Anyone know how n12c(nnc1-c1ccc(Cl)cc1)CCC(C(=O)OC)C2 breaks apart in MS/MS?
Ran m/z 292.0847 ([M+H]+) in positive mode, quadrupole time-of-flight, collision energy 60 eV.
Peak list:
strong (>30%): 138.0109
medium (5-30%): 110.9999 [C6H4Cl+] 232.0642 [C12H11ClN3+] 193.0406 78.0342 230.0487 [C12H9ClN3+] 206.0487 [C10H9ClN3+] 95.0604 102.0341 152.0158
weak (<5%): 153.0217 217.0403 218.0491 [C11H9ClN3+] 137.0027 75.0230 [C6H3+] 126.0103
Ion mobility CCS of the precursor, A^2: 165.2
